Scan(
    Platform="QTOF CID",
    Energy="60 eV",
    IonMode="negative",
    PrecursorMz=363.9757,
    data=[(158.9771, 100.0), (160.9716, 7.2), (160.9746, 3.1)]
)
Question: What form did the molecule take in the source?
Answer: [M-H]-
Question: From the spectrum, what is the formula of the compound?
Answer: C12H13Cl2N3O2S2
Question: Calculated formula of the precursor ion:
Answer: C12H12Cl2N3O2S2-
Question: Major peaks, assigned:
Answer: 158.9771 C7H5Cl2-
Question: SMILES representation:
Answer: CCCNc1nnc(S(=O)(=O)Cc2ccc(Cl)cc2Cl)s1
